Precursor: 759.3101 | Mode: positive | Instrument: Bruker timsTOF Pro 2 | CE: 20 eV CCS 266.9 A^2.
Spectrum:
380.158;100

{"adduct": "[2M+H]+", "formula": "C19H20F3N3O2", "precursor_ion": "C38H41F6N6O4+", "fragments": "380.158 C19H21F3N3O2+"}
